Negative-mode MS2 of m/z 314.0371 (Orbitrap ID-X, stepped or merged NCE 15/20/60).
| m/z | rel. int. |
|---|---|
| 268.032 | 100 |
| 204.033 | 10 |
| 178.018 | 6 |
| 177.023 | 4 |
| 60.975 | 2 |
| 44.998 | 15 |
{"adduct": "[M+HCOO]-", "formula": "C11H12ClN3OS", "fragments": "268.032 C11H11ClN3OS-; 204.033 C10H7ClN3-; 178.018 C8H5ClN3-", "smiles": "C[S+]([O-])CCNc1ccc2cc(Cl)cnc2n1"}
